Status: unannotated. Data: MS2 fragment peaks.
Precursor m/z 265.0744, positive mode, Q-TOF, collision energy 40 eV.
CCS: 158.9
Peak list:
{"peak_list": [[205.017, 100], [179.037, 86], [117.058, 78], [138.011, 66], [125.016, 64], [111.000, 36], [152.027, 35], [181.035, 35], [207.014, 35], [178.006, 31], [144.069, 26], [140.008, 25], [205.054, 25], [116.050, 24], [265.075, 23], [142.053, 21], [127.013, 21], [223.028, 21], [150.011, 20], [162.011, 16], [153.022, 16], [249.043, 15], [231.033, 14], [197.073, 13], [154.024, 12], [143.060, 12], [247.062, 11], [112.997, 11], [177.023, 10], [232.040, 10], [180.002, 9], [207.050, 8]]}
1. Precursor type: [M+H]+
2. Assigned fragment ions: 205.054 C11H10ClN2+; 205.017 C10H6ClN2O+; 179.037 C9H8ClN2+; 125.016 C7H6Cl+; 111.000 C6H4Cl+
3. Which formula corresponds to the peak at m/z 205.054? C11H10ClN2+
4. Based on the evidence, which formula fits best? C13H13ClN2O2
5. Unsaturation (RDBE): 8
6. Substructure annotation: carboxylic acid, benzene ring, pyrazole, aryl chloride
7. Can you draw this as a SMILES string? CC(C)c1c(C(=O)O)cnn1-c1ccc(Cl)cc1
8. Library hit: 1-(4-chlorophenyl)-5-(propan-2-yl)-1H-pyrazole-4-carboxylic acid
